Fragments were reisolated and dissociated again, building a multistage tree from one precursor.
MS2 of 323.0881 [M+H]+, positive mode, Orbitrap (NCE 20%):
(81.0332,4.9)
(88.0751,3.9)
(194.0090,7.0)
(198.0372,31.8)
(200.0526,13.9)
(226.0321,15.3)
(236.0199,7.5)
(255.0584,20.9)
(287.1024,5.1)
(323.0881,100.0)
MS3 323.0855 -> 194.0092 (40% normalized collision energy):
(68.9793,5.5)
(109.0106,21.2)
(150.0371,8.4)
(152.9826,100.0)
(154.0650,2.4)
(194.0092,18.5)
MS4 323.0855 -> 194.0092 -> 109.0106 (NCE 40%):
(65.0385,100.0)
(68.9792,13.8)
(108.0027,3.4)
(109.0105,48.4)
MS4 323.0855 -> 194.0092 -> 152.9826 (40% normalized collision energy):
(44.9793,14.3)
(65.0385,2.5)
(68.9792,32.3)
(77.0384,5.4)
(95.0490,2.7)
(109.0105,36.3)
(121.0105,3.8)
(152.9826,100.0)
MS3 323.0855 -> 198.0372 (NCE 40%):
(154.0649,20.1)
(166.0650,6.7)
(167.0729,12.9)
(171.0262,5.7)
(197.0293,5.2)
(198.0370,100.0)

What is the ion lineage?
C15H19N2O2S2+ -(C6H11NO2)-> C9H8NS2+ -(C3H3NS)-> C6H5S+
C15H19N2O2S2+ -(C6H11NO2)-> C9H8NS2+ -(C2H3N)-> C7H5S2+
Which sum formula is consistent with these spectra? C15H18N2O2S2. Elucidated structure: Cc1nc(-c2cccs2)c(CCC(=O)N2CCOCC2)s1.
